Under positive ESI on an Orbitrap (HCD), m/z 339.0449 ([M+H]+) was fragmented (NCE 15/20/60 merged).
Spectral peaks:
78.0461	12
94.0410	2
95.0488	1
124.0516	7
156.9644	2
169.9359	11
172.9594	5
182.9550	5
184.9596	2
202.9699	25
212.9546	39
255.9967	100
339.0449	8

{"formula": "C13H15BrN4O2", "fragments": "255.9967 C10H11BrNO2+; 212.9546 C8H6BrO2+; 172.9594 C6H6BrO+; 78.0461 C6H6+", "rdbe": "8", "smiles": "c1c(Br)cc(OC)cc1C(=O)NCCn1cnnc1C"}
